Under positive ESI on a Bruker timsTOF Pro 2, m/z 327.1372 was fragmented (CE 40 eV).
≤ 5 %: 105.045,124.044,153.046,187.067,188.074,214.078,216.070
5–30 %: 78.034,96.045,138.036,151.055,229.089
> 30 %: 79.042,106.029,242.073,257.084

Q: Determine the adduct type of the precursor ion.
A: [M+H]+
Q: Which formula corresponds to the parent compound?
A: C16H15FN6O
Q: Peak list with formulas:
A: 138.036 C7H5FNO+; 106.029 C6H4NO+; 78.034 C5H4N+
Q: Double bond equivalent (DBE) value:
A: 12
Q: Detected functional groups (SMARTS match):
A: amide, benzene ring, pyridine, aryl fluoride
Q: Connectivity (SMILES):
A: c1(-c2ccc(NC(=O)c3ccncc3)cc2F)nnnn1C(C)C
Q: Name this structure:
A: N-{3-fluoro-4-[1-(propan-2-yl)-1H-1,2,3,4-tetrazol-5-yl]phenyl}pyridine-4-carboxamide
